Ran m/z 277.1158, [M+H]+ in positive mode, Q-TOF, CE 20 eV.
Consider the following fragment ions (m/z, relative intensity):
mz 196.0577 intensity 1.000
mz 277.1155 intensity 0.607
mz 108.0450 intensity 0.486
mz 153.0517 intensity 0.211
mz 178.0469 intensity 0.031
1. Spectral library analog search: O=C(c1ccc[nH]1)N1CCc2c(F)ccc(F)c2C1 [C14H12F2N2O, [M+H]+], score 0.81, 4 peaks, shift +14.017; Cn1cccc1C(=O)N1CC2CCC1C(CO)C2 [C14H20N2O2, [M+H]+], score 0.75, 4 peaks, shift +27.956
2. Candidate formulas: C15H14F2N2O (+4.0 ppm), C9H16F4N2O3 (-4.3 ppm), C14H16N2O4 (-9.0 ppm); 23 CHNOPSFCl formulas within 10 ppm
3. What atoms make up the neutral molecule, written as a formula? C15H14F2N2O
4. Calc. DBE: 9
5. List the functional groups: amide, benzene ring, aryl fluoride
6. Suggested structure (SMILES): Cc1[nH]ccc1C(=O)N1CCc2c(F)ccc(F)c2C1
7. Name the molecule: 5,8-difluoro-2-(2-methyl-1H-pyrrole-3-carbonyl)-1,2,3,4-tetrahydroisoquinoline
